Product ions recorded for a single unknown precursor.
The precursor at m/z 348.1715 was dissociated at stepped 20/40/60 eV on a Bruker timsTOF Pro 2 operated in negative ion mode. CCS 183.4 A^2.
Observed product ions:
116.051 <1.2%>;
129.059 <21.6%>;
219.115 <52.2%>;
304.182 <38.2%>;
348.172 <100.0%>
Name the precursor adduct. [M-H]-. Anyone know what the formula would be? C21H23N3O2. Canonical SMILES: O=C(O)c1ccccc1CN1CCN(Cc2cc3ccccc3[nH]2)CC1.
